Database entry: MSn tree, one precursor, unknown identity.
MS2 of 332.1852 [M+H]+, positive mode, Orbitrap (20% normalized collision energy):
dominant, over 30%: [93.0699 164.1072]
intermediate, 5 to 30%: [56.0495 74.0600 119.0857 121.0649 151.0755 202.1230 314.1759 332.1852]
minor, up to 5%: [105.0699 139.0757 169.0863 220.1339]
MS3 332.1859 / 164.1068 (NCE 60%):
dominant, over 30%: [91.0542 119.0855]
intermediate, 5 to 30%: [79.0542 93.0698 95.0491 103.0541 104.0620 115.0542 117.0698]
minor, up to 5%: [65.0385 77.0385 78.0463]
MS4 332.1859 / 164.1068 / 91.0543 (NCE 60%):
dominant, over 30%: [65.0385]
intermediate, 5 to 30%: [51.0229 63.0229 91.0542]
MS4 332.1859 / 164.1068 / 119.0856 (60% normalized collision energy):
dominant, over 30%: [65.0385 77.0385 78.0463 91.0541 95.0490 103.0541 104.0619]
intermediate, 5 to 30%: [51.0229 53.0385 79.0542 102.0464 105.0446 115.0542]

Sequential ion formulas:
C19H26NO4+, minus C9H12O3 gives C10H14NO+, minus C3H7NO gives C7H7+
C19H26NO4+, minus C9H12O3 gives C10H14NO+, minus CH3NO gives C9H11+
{"formula": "C19H25NO4", "smiles": "C12(CC(NC(=O)Cc3ccccc3CC)CCO1)CC(C(=O)O)C2"}
